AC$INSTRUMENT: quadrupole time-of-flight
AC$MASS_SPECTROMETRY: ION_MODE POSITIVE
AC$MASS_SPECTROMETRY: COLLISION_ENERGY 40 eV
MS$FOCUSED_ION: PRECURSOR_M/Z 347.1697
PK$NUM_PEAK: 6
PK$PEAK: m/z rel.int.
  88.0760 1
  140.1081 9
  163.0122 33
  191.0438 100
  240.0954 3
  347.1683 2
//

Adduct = [M+H]+
Formula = C15H21F3N4O2
Groups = amide; tertiary amine; piperidine; morpholine; pyrazole; trifluoromethyl
Smiles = O=C(c1cn(CC)nc1C(F)(F)F)N1CCC2OCCN(C)C2C1
Name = 1-ethyl-4-{4-methyl-octahydro-2H-pyrido[4,3-b][1,4]oxazine-6-carbonyl}-3-(trifluoromethyl)-1H-pyrazole
